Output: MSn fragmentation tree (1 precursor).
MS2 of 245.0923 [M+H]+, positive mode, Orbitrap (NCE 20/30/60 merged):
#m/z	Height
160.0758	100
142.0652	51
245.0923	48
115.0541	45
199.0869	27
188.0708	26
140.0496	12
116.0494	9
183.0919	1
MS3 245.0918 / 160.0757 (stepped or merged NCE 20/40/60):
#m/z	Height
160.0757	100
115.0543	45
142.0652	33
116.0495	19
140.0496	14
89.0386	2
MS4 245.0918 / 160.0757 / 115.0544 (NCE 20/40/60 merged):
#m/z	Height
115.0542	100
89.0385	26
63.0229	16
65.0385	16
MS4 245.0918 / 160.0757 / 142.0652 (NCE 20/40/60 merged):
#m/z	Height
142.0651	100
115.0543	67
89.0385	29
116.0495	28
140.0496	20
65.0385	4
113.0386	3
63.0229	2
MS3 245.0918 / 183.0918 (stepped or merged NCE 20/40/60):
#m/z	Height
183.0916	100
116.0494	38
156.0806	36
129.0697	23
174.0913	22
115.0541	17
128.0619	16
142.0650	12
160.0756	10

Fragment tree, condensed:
C13H13N2O3+, minus CH2O3 gives C12H11N2+
Question: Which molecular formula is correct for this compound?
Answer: C13H12N2O3
Question: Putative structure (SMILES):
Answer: Cc1cc(C(=O)NCC(=O)O)nc2ccccc12
